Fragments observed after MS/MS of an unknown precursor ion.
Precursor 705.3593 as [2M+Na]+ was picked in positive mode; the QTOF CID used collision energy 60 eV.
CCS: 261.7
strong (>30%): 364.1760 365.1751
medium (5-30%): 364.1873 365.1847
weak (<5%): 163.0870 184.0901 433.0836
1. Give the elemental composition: C18H23N5O2
2. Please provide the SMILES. Cn1ccnc1C1C(CNC(=O)c2cc[nH]c2)CCC(=O)N1C1CC1
